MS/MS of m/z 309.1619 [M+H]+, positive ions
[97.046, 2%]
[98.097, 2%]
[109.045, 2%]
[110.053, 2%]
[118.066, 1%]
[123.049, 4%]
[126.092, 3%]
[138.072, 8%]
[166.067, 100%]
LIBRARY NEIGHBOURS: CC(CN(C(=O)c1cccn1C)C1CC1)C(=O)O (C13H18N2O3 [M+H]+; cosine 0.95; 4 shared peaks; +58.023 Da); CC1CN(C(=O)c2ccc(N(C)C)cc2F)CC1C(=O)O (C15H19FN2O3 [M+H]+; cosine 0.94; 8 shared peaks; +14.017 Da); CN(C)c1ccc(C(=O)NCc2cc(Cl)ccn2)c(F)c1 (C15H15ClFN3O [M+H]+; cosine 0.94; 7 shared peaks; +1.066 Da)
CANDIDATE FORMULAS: C11H25ClN6S (-1.2 ppm), C16H21FN2O3 (+3.3 ppm), C9H24N8S2 (-6.2 ppm), C19H20N2O2 (+7.0 ppm), C14H29O3PS (-9.3 ppm); 30 CHNOPSFCl formulas within 10 ppm
FORMULA: C16H21FN2O3
FRAGMENTS: 166.067 C9H9FNO+; 138.072 C8H9FN+; 123.049 C7H6FN+
GROUPS: ester, lactam, aniline nitrogen, benzene ring, aryl fluoride
SMILES: CCN1CC(COC(=O)c2ccc(N(C)C)cc2F)CC1=O
INSTRUMENT: Bruker timsTOF Pro 2
COLLISION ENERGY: 40 eV
CCS: 171.3
